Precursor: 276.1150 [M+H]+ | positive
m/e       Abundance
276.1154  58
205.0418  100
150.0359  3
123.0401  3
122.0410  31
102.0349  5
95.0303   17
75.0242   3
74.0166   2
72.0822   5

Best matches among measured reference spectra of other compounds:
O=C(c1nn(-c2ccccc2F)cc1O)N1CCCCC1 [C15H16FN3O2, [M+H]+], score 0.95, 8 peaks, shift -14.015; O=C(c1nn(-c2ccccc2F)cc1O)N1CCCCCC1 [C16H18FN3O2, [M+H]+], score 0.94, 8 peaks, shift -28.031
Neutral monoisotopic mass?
275.1070
State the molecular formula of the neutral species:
C14H14FN3O2
What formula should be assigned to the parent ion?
C14H15FN3O2+
Fragment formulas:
205.0418 C10H6FN2O2+, 95.0303 C6H4F+, 72.0822 C4H10N+
Inferred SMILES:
c1ccc(-n2cc(O)c(C(=O)N3CCCC3)n2)c(F)c1
Instrument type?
Bruker timsTOF Pro 2
CE:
stepped 20/40/60 eV
CCS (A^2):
160.9
